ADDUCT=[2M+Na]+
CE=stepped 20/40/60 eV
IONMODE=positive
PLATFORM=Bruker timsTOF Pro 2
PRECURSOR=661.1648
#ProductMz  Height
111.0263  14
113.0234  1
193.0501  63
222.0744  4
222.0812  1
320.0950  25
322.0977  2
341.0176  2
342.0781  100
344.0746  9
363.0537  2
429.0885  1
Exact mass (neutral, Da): 319.0878. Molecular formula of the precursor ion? C32H34N2NaO8S2+. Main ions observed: 342.0781 C16H17NNaO4S+; 111.0263 C6H7S+. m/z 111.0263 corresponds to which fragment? C6H7S+. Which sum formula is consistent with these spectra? C16H17NO4S. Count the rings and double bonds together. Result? 9. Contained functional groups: amide; methoxy; benzene ring; thiophene. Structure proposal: COc1cc(C(=O)NCc2sccc2C)cc2c1OCCO2. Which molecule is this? 8-methoxy-N-[(3-methylthiophen-2-yl)methyl]-2,3-dihydro-1,4-benzodioxine-6-carboxamide.
